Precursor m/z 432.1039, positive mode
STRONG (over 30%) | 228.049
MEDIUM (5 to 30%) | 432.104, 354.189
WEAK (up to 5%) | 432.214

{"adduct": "[M+H]+", "candidate_formulas": "C13H15F6N7OS (+0.8 ppm), C25H19Cl2N3 (+2.4 ppm), C20H18FN3O5S (+3.5 ppm), C10H24Cl2FN5O8 (-4.6 ppm); 125 CHNOPSFCl formulas within 5 ppm", "formula": "C20H18FN3O5S", "smiles": "C1CC(C(=O)Nc2cccc3c2C(=O)N(C)C3=O)N(S(=O)(=O)c2ccc(F)cc2)C1", "instrument": "Orbitrap ID-X", "collision_energy": "15% (normalized)"}
